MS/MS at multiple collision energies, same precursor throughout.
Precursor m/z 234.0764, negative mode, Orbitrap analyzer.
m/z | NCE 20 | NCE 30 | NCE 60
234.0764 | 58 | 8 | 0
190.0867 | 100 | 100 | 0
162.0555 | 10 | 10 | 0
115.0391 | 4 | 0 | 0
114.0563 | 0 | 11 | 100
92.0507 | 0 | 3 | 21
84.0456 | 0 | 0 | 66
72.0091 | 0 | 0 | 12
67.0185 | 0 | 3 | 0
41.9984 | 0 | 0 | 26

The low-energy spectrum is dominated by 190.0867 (C11H12NO2-), the high-energy spectrum by 114.0563 (C5H8NO2-).
1. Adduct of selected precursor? [M-H]-
2. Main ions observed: 190.0867 C11H12NO2-; 162.0555 C9H8NO2-; 114.0563 C5H8NO2-; 92.0507 C6H6N-; 84.0456 C4H6NO-; 72.0091 C2H2NO2-; 41.9984 CNO-
3. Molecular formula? C12H13NO4
4. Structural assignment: O=C(O)c1cccc(NC(=O)C2CCCO2)c1
